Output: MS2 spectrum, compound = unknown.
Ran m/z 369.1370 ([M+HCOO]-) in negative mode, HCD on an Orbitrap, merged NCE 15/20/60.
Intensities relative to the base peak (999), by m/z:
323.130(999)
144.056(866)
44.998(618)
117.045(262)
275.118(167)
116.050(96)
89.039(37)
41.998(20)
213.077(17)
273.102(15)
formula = C18H17FN4O
smiles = Cc1cccc(C(=O)NCCn2cc(-c3ccccc3)nn2)c1F
